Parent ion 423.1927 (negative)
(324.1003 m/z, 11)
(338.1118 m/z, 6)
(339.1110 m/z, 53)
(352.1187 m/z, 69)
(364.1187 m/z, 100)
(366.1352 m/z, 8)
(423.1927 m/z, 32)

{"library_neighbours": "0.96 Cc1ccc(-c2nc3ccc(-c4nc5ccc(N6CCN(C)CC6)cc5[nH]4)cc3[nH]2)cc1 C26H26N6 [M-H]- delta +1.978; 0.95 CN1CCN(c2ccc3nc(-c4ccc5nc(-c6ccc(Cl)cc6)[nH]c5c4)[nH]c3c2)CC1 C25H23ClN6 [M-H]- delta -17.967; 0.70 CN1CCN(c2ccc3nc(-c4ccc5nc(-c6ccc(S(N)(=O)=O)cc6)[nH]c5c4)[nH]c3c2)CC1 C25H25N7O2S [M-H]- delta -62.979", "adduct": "[M-H]-", "formula": "C25H24N6O", "smiles": "CN1CCN(c2ccc3nc(-c4ccc5nc(-c6cccc(O)c6)[nH]c5c4)[nH]c3c2)CC1", "name": "meta-Hoechst", "instrument": "Orbitrap ID-X", "collision_energy": "NCE 60%"}
